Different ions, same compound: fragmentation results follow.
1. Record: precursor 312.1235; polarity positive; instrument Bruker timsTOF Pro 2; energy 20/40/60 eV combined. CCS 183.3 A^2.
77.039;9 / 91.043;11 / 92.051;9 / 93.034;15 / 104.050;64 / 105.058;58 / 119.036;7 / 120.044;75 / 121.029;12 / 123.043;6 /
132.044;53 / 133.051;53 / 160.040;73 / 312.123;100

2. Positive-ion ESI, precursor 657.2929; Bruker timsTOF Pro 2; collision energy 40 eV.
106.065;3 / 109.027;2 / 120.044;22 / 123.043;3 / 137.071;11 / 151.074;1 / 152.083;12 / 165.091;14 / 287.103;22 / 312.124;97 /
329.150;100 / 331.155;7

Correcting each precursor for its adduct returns 328.1428 from 312.1235 as [M+H-NH3]+, 328.1428 from 657.2929 as [2M+H]+.
formula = C18H20N2O4
fragments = from the [2M+H]+ precursor, 329.150 C18H21N2O4+; 312.124 C18H18NO4+; 287.103 C15H15N2O4+; 165.091 C10H13O2+; 120.044 C7H6NO+
smiles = CCCOc1ccc(OCC(=O)Nc2ccc(C(N)=O)cc2)cc1
